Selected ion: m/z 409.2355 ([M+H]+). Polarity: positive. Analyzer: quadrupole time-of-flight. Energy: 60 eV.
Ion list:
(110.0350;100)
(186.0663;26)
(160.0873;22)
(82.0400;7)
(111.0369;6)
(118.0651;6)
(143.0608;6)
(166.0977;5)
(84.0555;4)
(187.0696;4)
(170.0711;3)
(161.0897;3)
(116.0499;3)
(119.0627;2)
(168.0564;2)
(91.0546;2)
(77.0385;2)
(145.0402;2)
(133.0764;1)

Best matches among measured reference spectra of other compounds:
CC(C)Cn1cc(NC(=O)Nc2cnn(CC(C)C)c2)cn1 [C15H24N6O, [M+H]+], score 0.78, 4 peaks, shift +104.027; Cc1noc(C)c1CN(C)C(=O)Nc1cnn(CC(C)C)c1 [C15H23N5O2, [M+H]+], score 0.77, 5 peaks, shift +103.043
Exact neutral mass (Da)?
408.2274
Formulas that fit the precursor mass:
C19H34F6S (-0.8 ppm), C14H30ClFN10O (+1.4 ppm), C22H28N6O2 (+2.1 ppm), C26H32O4 (-4.5 ppm), C19H38ClN2O3P (-6.5 ppm); 68 CHNOPSFCl formulas within 10 ppm
Formula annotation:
C22H28N6O2
What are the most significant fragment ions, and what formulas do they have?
186.0663 C10H8N3O+; 160.0873 C9H10N3+; 143.0608 C9H7N2+; 110.0350 C4H4N3O+; 82.0400 C3H4N3+
Name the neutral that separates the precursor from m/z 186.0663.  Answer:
C12H21N3O
What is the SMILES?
CC(C)Cn1nccc1NC(=O)C(=O)Nc1cc(-c2ccccc2)nn1C(C)(C)C
